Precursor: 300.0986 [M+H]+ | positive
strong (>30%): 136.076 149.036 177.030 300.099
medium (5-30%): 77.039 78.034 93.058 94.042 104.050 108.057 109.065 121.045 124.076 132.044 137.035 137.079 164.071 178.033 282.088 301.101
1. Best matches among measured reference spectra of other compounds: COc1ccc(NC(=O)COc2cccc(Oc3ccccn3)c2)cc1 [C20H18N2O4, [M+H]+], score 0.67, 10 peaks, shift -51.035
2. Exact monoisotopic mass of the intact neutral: 299.0906
3. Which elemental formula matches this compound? C15H13N3O4
4. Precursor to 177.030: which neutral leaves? C7H9NO
5. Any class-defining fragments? 77.039 = phenyl
6. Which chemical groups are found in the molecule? amide, methoxy, benzene ring, pyridine
7. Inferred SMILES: COc1cccc(NC(=O)Cn2c(=O)oc3cccnc32)c1
8. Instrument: Bruker timsTOF Pro 2
9. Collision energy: 20/40/60 eV combined
10. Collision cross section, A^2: 167.4
